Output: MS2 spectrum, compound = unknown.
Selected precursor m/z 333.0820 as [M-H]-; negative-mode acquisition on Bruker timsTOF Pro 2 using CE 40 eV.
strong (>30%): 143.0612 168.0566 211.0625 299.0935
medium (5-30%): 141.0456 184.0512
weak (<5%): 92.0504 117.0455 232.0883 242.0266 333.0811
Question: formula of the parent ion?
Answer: C18H13N4OS-
Question: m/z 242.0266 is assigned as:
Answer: C11H6N4OS-
Question: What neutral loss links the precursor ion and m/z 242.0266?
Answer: C7H7
Question: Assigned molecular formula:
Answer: C18H14N4OS
Question: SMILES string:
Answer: O=c1[nH]c(SCc2ccccc2)nc2c1cnn2-c1ccccc1
